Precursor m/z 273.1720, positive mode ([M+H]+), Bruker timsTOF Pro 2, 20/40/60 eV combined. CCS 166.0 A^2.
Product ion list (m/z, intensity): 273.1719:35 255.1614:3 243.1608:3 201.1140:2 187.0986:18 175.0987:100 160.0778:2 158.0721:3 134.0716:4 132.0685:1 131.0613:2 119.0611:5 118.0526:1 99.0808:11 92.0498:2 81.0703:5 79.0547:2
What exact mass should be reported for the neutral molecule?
272.1637
Ion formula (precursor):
C15H21N4O+
Which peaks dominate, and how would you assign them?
255.1614 C15H19N4+, 187.0986 C10H11N4+, 175.0987 C9H11N4+, 99.0808 C6H11O+, 81.0703 C6H9+
Note: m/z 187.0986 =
C10H11N4+
Name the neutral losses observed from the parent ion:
H2O (water) to 255.1614
Elemental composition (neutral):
C15H20N4O
What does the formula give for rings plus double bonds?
8
Which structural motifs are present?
aniline nitrogen, benzene ring
Structure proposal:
CC1COCCC1Nc1cccc(-c2ncn(C)n2)c1
